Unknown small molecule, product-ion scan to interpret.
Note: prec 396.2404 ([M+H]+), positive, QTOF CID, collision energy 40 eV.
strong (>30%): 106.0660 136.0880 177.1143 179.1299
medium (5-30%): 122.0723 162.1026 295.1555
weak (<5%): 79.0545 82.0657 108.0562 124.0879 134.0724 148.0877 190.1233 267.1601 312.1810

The [M+H]+ assignment implies a neutral mass of 396.2404 - 1.0073 = 395.2331 Da.
Of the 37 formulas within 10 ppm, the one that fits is C22H29N5O2 (+2.5 ppm, RDBE 11).
Explained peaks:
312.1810 C17H22N5O+, loss of C5H8O
295.1555 C17H19N4O+, loss of C5H11NO
267.1601 C16H19N4+, loss of C6H11NO2
179.1299 C9H15N4+, loss of C13H15NO2
177.1143 C9H13N4+, loss of C13H17NO2
162.1026 C9H12N3+, loss of C13H18N2O2
136.0880 C7H10N3+, loss of C15H20N2O2
122.0723 C6H8N3+, loss of C16H22N2O2
106.0660 C7H8N+, loss of C15H22N4O2
Pieces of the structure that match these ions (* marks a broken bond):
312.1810 *NC(C(=O)N1CCCN(c2cccnn2)CC1)c1ccccc1
295.1555 *C(C(=O)N1CCCN(c2cccnn2)CC1)c1ccccc1
179.1299 *N1CCCN(c2cccnn2)CC1
177.1143 *N1CCCN(c2cccnn2)CC1
This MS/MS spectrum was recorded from CC(C)CC(=O)NC(C(=O)N1CCCN(c2cccnn2)CC1)c1ccccc1, which has the formula C22H29N5O2.
